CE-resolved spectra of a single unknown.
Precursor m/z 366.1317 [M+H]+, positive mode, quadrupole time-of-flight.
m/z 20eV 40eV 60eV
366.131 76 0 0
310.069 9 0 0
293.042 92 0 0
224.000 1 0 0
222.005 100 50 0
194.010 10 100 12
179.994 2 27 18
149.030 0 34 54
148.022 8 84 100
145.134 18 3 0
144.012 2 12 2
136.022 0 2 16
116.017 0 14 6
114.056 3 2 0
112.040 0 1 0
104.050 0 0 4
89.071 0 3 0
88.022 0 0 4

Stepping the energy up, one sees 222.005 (C10H8NOS2+) lose its lead to 148.022 (C8H6NS+).
{"fragments": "293.042 C13H13N2O2S2+; 222.005 C10H8NOS2+; 194.010 C9H8NS2+; 179.994 C8H6NS2+; 149.030 C8H7NS+; 148.022 C8H6NS+; 145.134 C7H17N2O+; 144.012 C5H6NO2S+", "formula": "C17H23N3O2S2", "smiles": "N(C)(CC(=O)NC(C)(C)C)C(=O)CSCc1nc2ccccc2s1", "name": "2-(2-{[(1,3-benzothiazol-2-yl)methyl]sulfanyl}-N-methylacetamido)-N-tert-butylacetamide"}
